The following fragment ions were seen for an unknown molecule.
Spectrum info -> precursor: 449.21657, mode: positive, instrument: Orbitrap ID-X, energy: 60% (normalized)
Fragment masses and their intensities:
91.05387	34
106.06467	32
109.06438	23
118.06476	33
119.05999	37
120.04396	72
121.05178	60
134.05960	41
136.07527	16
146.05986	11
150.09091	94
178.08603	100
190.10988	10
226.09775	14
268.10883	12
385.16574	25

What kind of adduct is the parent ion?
[M+H]+
MONOISOTOPIC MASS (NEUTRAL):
448.2111
Determine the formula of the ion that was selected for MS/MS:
C25H29N4O4+
Top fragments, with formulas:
385.16574 C23H21N4O2+, 150.09091 C9H12NO+, 134.05960 C8H8NO+, 120.04396 C7H6NO+, 118.06476 C8H8N+, 109.06438 C7H9O+, 106.06467 C7H8N+, 91.05387 C7H7+
Give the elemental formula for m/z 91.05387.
C7H7+
Neutral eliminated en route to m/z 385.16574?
C2H8O2
Candidate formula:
C25H28N4O4
Hydrogen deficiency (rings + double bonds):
14
Please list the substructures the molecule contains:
ester; methoxy; aniline nitrogen; benzene ring; piperazine
Structure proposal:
CCOC(=O)c1nn(-c2ccc(C)cc2)c(=O)cc1N1CCN(c2ccccc2OC)CC1
